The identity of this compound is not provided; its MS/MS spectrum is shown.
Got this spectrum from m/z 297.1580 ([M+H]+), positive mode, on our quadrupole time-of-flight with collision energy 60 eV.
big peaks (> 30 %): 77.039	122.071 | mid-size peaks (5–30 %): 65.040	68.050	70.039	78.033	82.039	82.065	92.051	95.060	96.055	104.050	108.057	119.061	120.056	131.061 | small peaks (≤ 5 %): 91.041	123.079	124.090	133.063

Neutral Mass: 296.1498
Precursor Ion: C14H17N8+
Fragments: 122.071 C6H8N3+, 120.056 C6H6N3+, 96.055 C4H6N3+, 77.039 C6H5+, 68.050 C4H6N+
Formula: C14H16N8
Rdbe: 11
Smiles: c1ccc(-n2nnnc2CNC2CCc3ncnn3C2)cc1
